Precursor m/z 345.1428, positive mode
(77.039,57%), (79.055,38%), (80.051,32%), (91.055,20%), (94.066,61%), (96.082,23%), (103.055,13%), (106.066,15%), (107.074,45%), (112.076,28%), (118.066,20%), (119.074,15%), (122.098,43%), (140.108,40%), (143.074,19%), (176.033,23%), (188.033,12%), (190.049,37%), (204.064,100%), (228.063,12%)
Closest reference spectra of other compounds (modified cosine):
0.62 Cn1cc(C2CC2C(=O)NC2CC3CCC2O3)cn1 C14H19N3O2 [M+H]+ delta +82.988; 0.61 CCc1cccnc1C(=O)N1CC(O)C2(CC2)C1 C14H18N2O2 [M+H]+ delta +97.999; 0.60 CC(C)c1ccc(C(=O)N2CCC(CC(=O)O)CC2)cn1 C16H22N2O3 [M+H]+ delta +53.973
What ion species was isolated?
[M+H]+
State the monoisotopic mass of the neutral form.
344.1348
What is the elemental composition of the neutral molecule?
C16H19F3N2O3
Present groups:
amide, alcohol, tertiary amine, benzene ring, pyrrolidine, trifluoromethyl
Structure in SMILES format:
CC(C(=O)Nc1ccc(OC(F)(F)F)cc1)N1CC(O)C2(CC2)C1
MS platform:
Bruker timsTOF Pro 2
Collision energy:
60 eV
CCS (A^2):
184.6
